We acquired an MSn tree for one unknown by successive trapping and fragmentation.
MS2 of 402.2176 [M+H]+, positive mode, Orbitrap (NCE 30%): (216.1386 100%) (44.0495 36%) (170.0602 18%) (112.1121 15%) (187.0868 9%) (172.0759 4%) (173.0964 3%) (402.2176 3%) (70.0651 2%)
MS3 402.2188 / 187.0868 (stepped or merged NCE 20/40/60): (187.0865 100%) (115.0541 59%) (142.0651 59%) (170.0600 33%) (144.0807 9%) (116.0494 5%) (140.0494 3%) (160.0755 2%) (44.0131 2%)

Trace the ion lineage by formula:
C25H28N3O2+, minus C14H17NO gives C11H11N2O+
- State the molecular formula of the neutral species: C25H27N3O2
- Top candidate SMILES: Cc1nc2ccccc2cc1C(=O)NC1CC2(CCN(C)CC2)Oc2ccccc21
